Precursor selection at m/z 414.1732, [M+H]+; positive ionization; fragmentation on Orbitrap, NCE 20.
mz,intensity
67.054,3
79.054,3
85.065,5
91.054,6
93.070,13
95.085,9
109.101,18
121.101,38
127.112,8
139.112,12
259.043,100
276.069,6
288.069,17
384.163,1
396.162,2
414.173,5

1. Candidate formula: C23H27NO4S
2. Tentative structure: CC1(CNC(=O)c2cccc(S(=O)(=O)Cc3ccccc3)c2)CCOC1C1CC1
